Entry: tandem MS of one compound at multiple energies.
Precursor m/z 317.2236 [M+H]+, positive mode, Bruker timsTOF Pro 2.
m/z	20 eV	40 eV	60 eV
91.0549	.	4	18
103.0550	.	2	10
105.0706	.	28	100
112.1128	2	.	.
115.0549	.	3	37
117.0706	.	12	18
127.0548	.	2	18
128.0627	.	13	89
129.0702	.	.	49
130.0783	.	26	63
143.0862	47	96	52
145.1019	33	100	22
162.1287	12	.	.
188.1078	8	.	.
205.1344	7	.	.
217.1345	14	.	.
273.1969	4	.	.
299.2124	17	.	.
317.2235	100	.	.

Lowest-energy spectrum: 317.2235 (C19H29N2O2+) on top. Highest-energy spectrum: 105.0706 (C8H9+) on top.
{"fragments": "299.2124 C19H27N2O+; 217.1345 C13H17N2O+; 162.1287 C11H16N+; 145.1019 C11H13+; 143.0862 C11H11+; 130.0783 C10H10+; 129.0702 C10H9+; 128.0627 C10H8+", "formula": "C19H28N2O2", "smiles": "Cc1ccc(CC2CN(C(=O)NCC3CC(C)OC3C)C2)cc1"}
